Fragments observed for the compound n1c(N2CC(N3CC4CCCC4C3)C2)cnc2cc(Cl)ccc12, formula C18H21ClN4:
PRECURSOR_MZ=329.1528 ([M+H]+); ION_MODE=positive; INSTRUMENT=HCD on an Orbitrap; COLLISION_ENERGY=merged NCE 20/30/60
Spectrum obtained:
LARGE: 124.1118 [C8H14N+],220.0637 [C11H11ClN3+],329.1527 [C18H22ClN4+]. MEDIUM: 81.0694 [C6H9+],95.0851 [C7H11+],136.1119 [C9H14N+],163.0053 [C8H4ClN2+],165.0210 [C8H6ClN2+],179.0367,192.0321 [C9H7ClN3+],218.0480 [C11H9ClN3+].
